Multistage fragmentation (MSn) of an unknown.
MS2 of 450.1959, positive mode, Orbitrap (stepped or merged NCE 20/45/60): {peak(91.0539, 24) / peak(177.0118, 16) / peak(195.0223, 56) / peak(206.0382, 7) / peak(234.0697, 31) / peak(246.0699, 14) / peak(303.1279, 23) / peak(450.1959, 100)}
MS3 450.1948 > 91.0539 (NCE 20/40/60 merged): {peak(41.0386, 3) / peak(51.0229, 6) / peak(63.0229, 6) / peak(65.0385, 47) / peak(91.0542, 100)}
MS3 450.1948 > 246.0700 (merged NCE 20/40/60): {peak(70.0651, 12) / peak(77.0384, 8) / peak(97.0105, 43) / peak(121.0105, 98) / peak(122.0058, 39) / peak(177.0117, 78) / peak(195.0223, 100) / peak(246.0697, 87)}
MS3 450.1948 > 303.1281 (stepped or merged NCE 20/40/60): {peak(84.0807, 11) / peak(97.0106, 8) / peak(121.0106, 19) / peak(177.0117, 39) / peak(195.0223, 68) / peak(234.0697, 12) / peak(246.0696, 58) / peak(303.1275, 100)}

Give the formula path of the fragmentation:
C24H28N5O2S+ -(C17H21N5O2S)-> C7H7+
C24H28N5O2S+ -(C12H16N2O)-> C12H12N3OS+
C24H28N5O2S+ -(C9H9NO)-> C15H19N4OS+
ADDUCT	[M+H]+
FORMULA	C24H27N5O2S
SMILES	O=C(c1cc(-c2cccs2)[nH]n1)N1CCCN(C2CCN(Cc3ccccc3)C2=O)CC1
NAME	1-BENZYL-3-{4-[3-(THIOPHEN-2-YL)-1H-PYRAZOLE-5-CARBONYL]-1,4-DIAZEPAN-1-YL}PYRROLIDIN-2-ONE
